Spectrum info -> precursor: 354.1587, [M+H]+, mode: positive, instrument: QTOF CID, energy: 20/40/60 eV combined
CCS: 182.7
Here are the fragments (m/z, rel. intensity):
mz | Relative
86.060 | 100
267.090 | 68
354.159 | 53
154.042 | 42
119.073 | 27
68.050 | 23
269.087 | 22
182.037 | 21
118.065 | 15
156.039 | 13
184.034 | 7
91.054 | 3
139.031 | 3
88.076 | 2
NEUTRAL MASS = 353.1506
PRECURSOR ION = C17H25ClN3O3+
FRAGMENTS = 267.090 C13H16ClN2O2+; 154.042 C8H9ClN+; 119.073 C8H9N+; 86.060 C4H8NO+; 68.050 C4H6N+
NEUTRAL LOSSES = C4H9NO (morpholine) to 267.090
DIAGNOSTIC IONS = 91.054 = benzyl/tropylium
FORMULA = C17H24ClN3O3
RDBE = 7
GROUPS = amide; alcohol; secondary amine; tertiary amine; benzene ring; morpholine; pyrrolidine
NAME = N-[2-(3-chlorophenyl)-2-(morpholin-4-yl)ethyl]-4-hydroxypyrrolidine-2-carboxamide
SMILES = O=C(NCC(c1cccc(Cl)c1)N1CCOCC1)C1CC(O)CN1
